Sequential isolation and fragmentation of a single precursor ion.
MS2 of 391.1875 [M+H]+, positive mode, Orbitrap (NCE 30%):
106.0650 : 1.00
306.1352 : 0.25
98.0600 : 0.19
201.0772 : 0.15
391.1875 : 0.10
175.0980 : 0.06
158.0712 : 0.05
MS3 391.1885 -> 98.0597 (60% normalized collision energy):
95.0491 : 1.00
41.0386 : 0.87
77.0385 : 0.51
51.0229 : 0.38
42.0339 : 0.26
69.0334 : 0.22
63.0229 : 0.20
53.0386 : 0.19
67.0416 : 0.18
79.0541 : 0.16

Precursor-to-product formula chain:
C21H23N6O2+ -(C16H15N5O)-> C5H8NO+
Question: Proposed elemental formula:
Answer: C21H22N6O2
Question: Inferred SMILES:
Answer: O=C(NCc1ccc(-n2ccnc2)nc1)Nc1ccc(CN2CCCC2=O)cc1
